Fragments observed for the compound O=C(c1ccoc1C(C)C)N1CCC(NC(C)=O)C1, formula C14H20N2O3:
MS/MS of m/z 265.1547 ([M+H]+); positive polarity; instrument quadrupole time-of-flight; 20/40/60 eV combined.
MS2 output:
# WEAK [below 5%]
77.039 [C6H5+],109.065 [C7H9O+],122.037 [C7H6O2+]
# MEDIUM [5-30%]
79.054 [C6H7+],81.070 [C6H9+],94.041 [C6H6O+],265.155 [C14H21N2O3+]
# STRONG [above 30% of base peak]
137.060 [C8H9O2+]
